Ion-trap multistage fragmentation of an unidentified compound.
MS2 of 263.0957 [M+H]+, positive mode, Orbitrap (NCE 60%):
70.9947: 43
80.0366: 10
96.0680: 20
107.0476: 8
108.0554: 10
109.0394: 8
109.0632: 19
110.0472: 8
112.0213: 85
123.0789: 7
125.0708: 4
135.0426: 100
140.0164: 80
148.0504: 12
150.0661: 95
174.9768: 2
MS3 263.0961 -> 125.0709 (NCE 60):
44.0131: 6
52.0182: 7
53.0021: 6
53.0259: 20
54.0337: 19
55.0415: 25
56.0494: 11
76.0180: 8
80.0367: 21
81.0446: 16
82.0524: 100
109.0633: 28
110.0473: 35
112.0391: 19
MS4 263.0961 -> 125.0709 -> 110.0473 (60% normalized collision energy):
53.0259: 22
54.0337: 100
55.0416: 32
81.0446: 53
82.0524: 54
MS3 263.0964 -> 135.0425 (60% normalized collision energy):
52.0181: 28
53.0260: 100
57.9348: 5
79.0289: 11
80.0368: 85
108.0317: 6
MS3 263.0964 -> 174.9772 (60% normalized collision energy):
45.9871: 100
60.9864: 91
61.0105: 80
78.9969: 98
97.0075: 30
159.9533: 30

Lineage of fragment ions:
C12H15N4OS+ -(C6H10NS)-> C6H5N3O+
{"formula": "C12H14N4OS", "smiles": "CNc1ccc(NC(=O)c2sc(C)nc2C)cn1"}
